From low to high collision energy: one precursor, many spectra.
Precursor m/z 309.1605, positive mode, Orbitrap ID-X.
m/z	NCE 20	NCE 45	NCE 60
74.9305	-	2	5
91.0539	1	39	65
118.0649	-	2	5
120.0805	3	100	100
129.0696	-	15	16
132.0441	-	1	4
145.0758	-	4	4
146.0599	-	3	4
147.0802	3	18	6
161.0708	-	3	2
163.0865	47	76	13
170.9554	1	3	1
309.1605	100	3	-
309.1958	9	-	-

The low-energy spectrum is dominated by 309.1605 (C19H21N2O2+), the high-energy spectrum by 120.0805 (C8H10N+).
1. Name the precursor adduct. [M+H]+
2. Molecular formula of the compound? C19H20N2O2
3. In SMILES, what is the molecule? O=C(CCCc1ccccc1)Nc1ccc2c(c1)C(=O)NCC2
